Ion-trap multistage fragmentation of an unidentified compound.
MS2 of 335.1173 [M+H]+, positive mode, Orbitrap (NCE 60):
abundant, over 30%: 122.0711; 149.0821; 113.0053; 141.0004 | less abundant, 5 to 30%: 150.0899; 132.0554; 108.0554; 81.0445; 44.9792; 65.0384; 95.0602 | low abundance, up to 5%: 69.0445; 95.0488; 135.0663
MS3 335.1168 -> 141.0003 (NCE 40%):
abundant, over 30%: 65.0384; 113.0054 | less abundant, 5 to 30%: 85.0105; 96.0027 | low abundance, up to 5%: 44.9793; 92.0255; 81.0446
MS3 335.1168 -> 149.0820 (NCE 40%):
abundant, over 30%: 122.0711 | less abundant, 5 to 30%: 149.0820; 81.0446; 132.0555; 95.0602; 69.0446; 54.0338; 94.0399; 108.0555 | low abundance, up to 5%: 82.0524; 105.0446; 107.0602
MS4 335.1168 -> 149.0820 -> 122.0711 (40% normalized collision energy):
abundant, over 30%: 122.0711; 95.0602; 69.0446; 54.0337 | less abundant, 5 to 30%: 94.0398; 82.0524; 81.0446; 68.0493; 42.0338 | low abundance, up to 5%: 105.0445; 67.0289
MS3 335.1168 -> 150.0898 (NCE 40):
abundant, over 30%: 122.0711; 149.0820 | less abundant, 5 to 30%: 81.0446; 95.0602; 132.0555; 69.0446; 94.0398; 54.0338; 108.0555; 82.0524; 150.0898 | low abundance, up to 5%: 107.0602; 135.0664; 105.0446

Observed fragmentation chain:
C15H19N4O3S+ -(C9H14N4O)-> C6H5O2S+
C15H19N4O3S+ -(C8H10O3S)-> C7H9N4+ -(CHN)-> C6H8N3+
C15H19N4O3S+ -(C8H9O3S)-> C7H10N4+
1. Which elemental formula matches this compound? C15H18N4O3S
2. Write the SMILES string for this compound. CCOc1ccccc1S(=O)(=O)NCCn1ccn2nccc12
